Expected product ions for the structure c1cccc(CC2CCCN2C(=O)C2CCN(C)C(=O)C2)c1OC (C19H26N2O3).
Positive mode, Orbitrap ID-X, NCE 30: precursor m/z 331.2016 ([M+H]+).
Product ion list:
121.0644 30
126.0910 7
140.0703 100
169.1334 7
175.1115 7
192.1380 28
331.2020 15
